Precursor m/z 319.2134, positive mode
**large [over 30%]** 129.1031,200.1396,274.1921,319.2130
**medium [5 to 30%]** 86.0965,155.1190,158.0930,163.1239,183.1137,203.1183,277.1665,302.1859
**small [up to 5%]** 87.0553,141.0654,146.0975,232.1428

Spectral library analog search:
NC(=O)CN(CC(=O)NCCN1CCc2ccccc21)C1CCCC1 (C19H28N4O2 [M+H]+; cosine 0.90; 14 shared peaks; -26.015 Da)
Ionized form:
[M+H]+
Enter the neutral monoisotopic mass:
318.2056
Which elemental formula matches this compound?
C17H26N4O2
Fragmentation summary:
302.1859 C17H24N3O2+; 277.1665 C14H21N4O2+; 274.1921 C16H24N3O+; 203.1183 C12H15N2O+; 200.1396 C9H18N3O2+; 158.0930 C6H12N3O2+; 155.1190 C8H15N2O+; 129.1031 C6H13N2O+
Which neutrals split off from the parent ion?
H3N (ammonia) to 302.1859; C3H6 (propene) to 277.1665; CH3NO (formamide (or NH3 + CO)) to 274.1921
functional_groups:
amide, tertiary amine, aniline nitrogen, benzene ring
Inferred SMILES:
NC(=O)CN(CC(=O)NCCN1CCc2ccccc21)C(C)C
Instrument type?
Bruker timsTOF Pro 2
Collision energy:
20 eV
Collision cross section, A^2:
177.3
